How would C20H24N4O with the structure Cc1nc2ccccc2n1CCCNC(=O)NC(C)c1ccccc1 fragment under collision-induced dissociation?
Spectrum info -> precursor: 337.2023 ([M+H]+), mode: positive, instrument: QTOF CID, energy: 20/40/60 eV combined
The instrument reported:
strong (>30%): 101.071 [C4H9N2O+] 105.070 [C8H9+] 205.134 [C12H17N2O+] 337.203 [C20H25N4O+]
medium (5-30%): 73.040 [C2H5N2O+] 77.039 [C6H5+] 79.055 [C6H7+] 103.055 [C8H7+] 133.076 [C8H9N2+] 216.113 [C12H14N3O+] 233.141 [C12H17N4O+]
CCS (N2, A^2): 172.2
